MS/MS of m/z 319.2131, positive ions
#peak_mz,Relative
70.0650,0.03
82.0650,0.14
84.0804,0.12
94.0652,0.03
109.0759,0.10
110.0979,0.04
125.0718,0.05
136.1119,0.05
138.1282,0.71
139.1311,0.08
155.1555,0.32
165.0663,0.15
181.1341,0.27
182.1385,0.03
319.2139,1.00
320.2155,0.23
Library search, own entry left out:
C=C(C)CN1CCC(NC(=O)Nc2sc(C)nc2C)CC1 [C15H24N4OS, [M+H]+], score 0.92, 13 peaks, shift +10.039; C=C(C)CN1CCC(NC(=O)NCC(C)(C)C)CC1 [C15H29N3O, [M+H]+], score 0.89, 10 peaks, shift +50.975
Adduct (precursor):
[M+H]+
Empirical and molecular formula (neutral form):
C17H26N4O2
Structural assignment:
C=C(C)CN1CCC(NC(=O)NCc2ccnc(OC)c2)CC1
What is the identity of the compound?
3-[(2-methoxypyridin-4-yl)methyl]-1-[1-(2-methylprop-2-en-1-yl)piperidin-4-yl]urea
MS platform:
Bruker timsTOF Pro 2
CE:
stepped 20/40/60 eV
Collision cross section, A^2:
177.9
